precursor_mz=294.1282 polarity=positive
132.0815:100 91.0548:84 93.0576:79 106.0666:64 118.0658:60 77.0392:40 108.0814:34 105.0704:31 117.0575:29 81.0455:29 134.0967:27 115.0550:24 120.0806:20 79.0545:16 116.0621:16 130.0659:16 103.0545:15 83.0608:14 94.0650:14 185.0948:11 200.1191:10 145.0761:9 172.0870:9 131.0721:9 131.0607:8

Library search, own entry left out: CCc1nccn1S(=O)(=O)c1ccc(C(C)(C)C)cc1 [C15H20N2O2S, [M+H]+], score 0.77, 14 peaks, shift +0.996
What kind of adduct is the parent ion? [M+H]+
Computed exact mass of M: 293.1198
Composition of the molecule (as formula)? C14H19N3O2S
Which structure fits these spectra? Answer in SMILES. Cn1nccc1S(=O)(=O)Nc1ccc(C(C)(C)C)cc1
Name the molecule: N-(4-tert-butylphenyl)-1-methyl-1H-pyrazole-5-sulfonamide
Instrument: Bruker timsTOF Pro 2
Collision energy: 60 eV
Collision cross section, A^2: 172.2
